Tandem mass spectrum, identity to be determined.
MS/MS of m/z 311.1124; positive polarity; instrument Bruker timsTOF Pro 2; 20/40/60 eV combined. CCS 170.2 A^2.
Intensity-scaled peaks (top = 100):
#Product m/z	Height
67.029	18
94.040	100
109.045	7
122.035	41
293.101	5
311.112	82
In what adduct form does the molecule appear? [M+H]+. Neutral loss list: H2O (water) to 293.101. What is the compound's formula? C14H13F3N4O. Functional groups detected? amide, aniline nitrogen, benzene ring, trifluoromethyl. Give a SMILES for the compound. C(Cc1ccccc1)(NC(=O)c1nccnc1N)C(F)(F)F.
